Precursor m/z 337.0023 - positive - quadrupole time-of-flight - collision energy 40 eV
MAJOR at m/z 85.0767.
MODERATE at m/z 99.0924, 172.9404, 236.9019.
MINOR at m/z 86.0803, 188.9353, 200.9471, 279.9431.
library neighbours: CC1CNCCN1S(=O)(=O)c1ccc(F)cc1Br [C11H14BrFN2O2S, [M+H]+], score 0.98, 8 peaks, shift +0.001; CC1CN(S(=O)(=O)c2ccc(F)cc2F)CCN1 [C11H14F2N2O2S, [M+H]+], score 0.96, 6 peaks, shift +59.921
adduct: [M+H]+
formula: C11H14BrFN2O2S
precursor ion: C11H15BrFN2O2S+
fragments: 236.9019 C6H3BrFO2S+, 99.0924 C5H11N2+, 85.0767 C4H9N2+
smiles: CC1CNCCN1S(=O)(=O)c1c(F)cccc1Br
